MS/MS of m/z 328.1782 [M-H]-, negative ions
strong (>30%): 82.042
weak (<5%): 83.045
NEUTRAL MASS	329.1852
CANDIDATE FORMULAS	C17H23N5O2 (+0.9 ppm), C17H31NOS2 (+2.3 ppm), C16H28ClN3O2 (-4.6 ppm), C11H28ClN5O4 (+7.6 ppm); 26 CHNOPSFCl formulas within 10 ppm
FORMULA	C17H23N5O2
GROUPS	amide, pyridine
SMILES	Cc1nncn1CCNC(=O)c1ccnc(OC2CCCCC2)c1
INSTRUMENT	Bruker timsTOF Pro 2
COLLISION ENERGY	40 eV
CCS	194.1
